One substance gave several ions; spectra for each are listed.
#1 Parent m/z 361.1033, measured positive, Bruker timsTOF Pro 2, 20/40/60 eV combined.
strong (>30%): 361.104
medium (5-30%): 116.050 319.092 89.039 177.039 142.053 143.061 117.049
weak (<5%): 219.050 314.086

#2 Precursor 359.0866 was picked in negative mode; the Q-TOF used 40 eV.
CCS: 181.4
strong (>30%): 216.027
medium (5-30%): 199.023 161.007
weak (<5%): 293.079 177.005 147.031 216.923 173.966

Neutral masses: 360.0960 from 361.1033 as [M+H]+; 360.0939 from 359.0866 as [M-H]-.
FORMULA: C16H11F3N6O
FRAGMENTS: from the [M+H]+ precursor, 319.092 C14H10F3N6+, 219.050 C7H6F3N4O+, 177.039 C5H4F3N4+, 143.061 C9H7N2+
SMILES: Cc1cc(Oc2ccc(-n3cccn3)cc2)n2nc(C(F)(F)F)nc2n1
